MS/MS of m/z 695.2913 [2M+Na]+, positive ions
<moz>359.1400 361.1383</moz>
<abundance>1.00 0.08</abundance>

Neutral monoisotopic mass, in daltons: 336.1508. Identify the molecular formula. C17H24N2O3S. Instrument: Bruker timsTOF Pro 2. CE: 40 eV. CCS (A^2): 265.1.
